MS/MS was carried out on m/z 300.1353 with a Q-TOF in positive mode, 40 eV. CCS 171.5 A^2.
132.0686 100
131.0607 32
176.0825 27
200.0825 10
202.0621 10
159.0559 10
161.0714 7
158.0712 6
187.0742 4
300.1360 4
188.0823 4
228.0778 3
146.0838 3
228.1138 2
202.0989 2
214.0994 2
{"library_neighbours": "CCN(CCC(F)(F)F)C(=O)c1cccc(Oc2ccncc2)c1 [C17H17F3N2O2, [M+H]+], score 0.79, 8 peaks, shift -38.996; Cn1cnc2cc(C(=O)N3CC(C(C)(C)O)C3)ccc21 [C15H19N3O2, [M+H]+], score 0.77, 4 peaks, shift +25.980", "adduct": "[M+H]+", "neutral_mass": "299.1270", "candidate_formulas": "C16H17N3O3 (+3.5 ppm), C10H18N7O2P (+6.9 ppm), C13H18F5NO (-9.5 ppm); 31 CHNOPSFCl formulas within 10 ppm", "formula": "C16H17N3O3", "fragments": "200.0825 C11H10N3O+, 176.0825 C9H10N3O+, 159.0559 C9H7N2O+, 132.0686 C8H8N2+, 131.0607 C8H7N2+", "groups": "carboxylic acid; amide; pyridine; imidazole", "name": "(1RS,1'RS&,2RS,2'RS&)-2'-{2-methylimidazo[1,2-a]pyridine-6-amido}-[1,1'-bi(cyclopropane)]-2-carboxylic acid", "smiles": "c1cc(C(=O)NC2CC2C2CC2C(=O)O)cn2cc(C)nc12"}
